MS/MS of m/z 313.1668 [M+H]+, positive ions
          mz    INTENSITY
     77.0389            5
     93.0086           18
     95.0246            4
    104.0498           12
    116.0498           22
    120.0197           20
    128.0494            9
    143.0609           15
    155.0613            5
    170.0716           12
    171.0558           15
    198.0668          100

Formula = C17H20N4O2
Fragments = 198.0668 C11H8N3O+; 170.0716 C10H8N3+; 120.0197 C5H2N3O+; 104.0498 C7H6N+; 77.0389 C6H5+
Smiles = c1ccccc1-c1ncc(NC(=O)N2CCC(C)C2CO)cn1
Instrument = Bruker timsTOF Pro 2
Collision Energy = 60 eV
Ccs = 178.7
